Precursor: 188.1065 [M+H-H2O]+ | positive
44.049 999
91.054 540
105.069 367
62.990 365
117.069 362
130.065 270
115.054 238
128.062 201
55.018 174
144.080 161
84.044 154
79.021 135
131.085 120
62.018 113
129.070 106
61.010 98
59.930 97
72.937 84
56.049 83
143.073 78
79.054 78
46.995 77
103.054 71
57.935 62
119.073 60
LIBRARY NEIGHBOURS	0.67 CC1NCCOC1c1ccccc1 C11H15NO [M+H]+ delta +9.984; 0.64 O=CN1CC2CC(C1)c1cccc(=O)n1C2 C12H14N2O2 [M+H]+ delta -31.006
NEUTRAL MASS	205.1103
FORMULA	C12H15NO2
PRECURSOR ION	C12H14NO+
NAME	5-phenylpiperidine-3-carboxylic acid
SMILES	O=C(O)C1CNCC(c2ccccc2)C1
INSTRUMENT	Orbitrap ID-X
COLLISION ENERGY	NCE 60
